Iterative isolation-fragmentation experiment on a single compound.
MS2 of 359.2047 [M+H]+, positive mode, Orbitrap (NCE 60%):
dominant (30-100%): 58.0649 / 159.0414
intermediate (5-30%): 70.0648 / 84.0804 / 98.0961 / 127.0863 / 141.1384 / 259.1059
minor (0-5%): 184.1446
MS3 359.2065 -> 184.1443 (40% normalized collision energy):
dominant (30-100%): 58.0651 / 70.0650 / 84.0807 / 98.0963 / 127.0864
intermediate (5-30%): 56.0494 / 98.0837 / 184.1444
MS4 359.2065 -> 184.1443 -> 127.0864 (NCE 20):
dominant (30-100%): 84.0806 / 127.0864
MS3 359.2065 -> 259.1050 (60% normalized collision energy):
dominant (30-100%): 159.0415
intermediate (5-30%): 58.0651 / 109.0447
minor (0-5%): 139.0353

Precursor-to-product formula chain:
C17H26F3N4O+ -(C8H8F3N)-> C9H18N3O+ -(C3H7N)-> C6H11N2O+
C17H26F3N4O+ -(C5H12N2)-> C12H14F3N2O+
Formula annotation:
C17H25F3N4O
Can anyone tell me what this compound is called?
3-[1-(4-methylpiperazin-1-yl)propan-2-yl]-1-{[3-(trifluoromethyl)phenyl]methyl}urea
What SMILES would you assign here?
CC(CN1CCN(C)CC1)NC(=O)NCc1cccc(C(F)(F)F)c1
